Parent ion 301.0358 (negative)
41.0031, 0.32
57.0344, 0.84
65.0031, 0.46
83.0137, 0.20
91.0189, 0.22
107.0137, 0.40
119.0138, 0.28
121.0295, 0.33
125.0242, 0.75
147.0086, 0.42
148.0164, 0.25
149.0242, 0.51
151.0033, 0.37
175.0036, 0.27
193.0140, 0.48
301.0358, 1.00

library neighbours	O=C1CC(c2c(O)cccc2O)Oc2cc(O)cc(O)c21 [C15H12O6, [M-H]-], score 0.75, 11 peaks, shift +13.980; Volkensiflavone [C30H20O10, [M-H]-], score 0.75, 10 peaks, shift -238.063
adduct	[M-H]-
formula	C15H10O7
diagnostic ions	151.0033 = flavonoid A-ring RDA ion (1,3A-)
class	Phenylpropanoids and polyketides / Flavonoids
smiles	O=c1c(O)c(-c2c(O)cccc2O)oc2cc(O)cc(O)c12
name	Viscidulin I
instrument	Orbitrap ID-X, MSn scans merged into one pseudo-MS2
collision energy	stepped or merged NCE 20/30/40/60
